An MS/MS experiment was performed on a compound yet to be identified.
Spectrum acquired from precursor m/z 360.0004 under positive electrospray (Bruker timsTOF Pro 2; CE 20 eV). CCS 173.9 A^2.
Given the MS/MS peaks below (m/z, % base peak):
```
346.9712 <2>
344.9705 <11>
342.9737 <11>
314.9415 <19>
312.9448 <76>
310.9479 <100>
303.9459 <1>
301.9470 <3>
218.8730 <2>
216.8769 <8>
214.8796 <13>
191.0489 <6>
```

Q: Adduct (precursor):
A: [M+NH4]+
Q: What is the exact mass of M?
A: 341.9666
Q: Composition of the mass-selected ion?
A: C10H16Cl2N3O3S2+
Q: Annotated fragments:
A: 342.9737 C10H13Cl2N2O3S2+, 310.9479 C9H9Cl2N2O2S2+, 214.8796 C4HCl2O2S2+, 191.0489 C6H11N2O3S+
Q: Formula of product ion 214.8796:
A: C4HCl2O2S2+
Q: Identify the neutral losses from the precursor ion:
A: H3N (ammonia from the adduct) to 342.9737
Q: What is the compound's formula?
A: C10H12Cl2N2O3S2
Q: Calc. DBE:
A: 5
Q: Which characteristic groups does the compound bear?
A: methoxy; nitrile; sulfonamide; thiophene; aryl chloride
Q: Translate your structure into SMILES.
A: C(CN(CCC#N)S(=O)(=O)c1cc(Cl)sc1Cl)OC
